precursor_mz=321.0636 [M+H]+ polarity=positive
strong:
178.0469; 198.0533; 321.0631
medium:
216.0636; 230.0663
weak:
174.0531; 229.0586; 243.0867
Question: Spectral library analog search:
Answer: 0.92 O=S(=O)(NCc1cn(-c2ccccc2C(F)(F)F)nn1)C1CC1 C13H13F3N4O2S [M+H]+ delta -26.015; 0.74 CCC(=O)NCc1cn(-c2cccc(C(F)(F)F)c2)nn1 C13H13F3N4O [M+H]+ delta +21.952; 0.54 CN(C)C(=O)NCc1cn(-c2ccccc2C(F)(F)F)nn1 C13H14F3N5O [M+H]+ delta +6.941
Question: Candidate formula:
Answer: C11H11F3N4O2S
Question: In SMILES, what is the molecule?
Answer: CS(=O)(=O)NCc1cn(-c2ccccc2C(F)(F)F)nn1
Question: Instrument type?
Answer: Bruker timsTOF Pro 2
Question: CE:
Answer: 20 eV
Question: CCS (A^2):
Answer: 162.9
